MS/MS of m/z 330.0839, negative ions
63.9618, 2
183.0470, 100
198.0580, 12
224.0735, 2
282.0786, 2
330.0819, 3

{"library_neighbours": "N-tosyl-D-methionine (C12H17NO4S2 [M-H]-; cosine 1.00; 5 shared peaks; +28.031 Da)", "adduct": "[M-H]-", "neutral_mass": "331.0912", "formula": "C14H21NO4S2", "precursor_ion": "C14H20NO4S2-", "smiles": "C(CCSC)(NS(=O)(=O)c1ccc(C(C)C)cc1)C(=O)O", "instrument": "Orbitrap ID-X", "collision_energy": "NCE 30"}
